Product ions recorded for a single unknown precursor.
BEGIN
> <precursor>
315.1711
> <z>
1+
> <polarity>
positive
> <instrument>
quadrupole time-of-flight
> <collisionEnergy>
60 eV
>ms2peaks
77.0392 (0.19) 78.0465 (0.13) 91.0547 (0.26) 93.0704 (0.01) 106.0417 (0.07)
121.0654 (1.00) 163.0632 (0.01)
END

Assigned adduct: [M+H]+. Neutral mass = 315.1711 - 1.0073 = 314.1638 Da.
Taking C18H22N2O3 from the 35 candidates at 10 ppm (+2.5 ppm error, RDBE 9).
Annotated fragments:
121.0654 C8H9O+, loss of C10H14N2O2; methoxybenzyl
106.0417 C7H6O+, loss of C11H17N2O2
91.0547 C7H7+, loss of C11H16N2O3; benzyl/tropylium
78.0465 C6H6+, loss of C12H17N2O3
77.0392 C6H5+, loss of C12H18N2O3; phenyl
Record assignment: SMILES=COc1ccc(CNC(=O)N(C)Cc2cccc(OC)c2)cc1; formula=C18H22N2O3
